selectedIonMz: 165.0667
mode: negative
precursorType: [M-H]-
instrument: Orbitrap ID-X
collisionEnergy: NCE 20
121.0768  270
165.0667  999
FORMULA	C8H10N2O2
GROUPS	carboxylic acid; imidazole
SMILES	O=C(O)C1CCn2ccnc2C1
